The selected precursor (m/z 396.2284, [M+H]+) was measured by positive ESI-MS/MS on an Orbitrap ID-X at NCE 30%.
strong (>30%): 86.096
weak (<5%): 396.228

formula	C23H29N3O3
smiles	O=C(Nc1ccc2c(c1)N(C(=O)CN(CC)CC)c1ccccc1CC2)OCC
name	CINPA1
